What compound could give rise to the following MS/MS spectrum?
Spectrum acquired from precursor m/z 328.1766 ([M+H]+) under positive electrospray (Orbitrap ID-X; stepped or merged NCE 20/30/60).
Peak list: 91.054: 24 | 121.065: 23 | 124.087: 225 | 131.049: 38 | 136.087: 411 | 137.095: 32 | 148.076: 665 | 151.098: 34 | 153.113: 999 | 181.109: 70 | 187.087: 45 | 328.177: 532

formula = C17H21N5O2
smiles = O=C(NCc1nnc2n1CCCC2)C1NCCOc2ccccc21
